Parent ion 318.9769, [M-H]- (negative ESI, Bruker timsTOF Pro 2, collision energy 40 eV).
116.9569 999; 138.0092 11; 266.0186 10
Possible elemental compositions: C12H11ClFO3PS (+0.8 ppm), C14H9ClN2OS2 (-1.0 ppm), C7H14ClN2O4PS2 (+6.4 ppm), C8H3ClF2N6O4 (-9.6 ppm); 89 CHNOPSFCl formulas within 10 ppm. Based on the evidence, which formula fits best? C14H9ClN2OS2. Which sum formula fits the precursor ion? C14H8ClN2OS2-. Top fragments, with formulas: 116.9569 C4H2ClS-. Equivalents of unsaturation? 11. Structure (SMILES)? O=C(Nc1ccc(-c2nccs2)cc1)c1sccc1Cl.
